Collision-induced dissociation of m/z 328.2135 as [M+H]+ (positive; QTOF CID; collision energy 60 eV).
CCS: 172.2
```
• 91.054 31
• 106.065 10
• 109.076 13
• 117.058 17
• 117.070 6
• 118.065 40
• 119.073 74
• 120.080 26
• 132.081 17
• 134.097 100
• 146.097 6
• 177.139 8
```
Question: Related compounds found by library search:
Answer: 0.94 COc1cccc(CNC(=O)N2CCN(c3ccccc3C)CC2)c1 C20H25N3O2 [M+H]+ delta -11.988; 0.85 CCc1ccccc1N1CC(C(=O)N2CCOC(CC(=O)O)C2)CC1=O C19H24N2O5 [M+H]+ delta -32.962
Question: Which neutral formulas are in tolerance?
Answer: C18H25N5O (+1.0 ppm), C10H29N7O3S (+2.9 ppm), C16H30N3O2P (-4.1 ppm), C13H25F4N5 (+4.9 ppm), C13H31FN3O3P (-7.6 ppm); 19 CHNOPSFCl formulas within 10 ppm
Question: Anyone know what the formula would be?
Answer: C18H25N5O
Question: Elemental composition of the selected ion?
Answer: C18H26N5O+
Question: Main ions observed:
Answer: 134.097 C9H12N+; 120.080 C8H10N+; 119.073 C8H9N+; 118.065 C8H8N+; 91.054 C7H7+
Question: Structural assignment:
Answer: Cc1ccccc1N1CCN(C(=O)NCCc2cnn(C)c2)CC1
Question: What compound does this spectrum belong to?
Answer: N-[2-(1-methyl-1H-pyrazol-4-yl)ethyl]-4-(2-methylphenyl)piperazine-1-carboxamide
